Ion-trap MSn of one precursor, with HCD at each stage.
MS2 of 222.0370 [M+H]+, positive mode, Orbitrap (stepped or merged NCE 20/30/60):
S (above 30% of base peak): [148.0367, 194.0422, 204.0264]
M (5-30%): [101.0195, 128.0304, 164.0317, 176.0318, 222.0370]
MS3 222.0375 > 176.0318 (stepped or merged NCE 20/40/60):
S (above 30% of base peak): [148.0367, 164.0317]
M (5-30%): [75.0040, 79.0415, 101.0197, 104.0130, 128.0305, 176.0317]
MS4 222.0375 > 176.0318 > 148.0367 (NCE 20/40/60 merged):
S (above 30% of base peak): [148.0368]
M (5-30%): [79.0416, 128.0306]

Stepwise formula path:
C8H7F3NO3+ -(CH2O2)-> C7H5F3NO+ -(CO)-> C6H5F3N+
{"formula": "C8H6F3NO3", "smiles": "O=C(O)Cn1cc(C(F)(F)F)ccc1=O"}
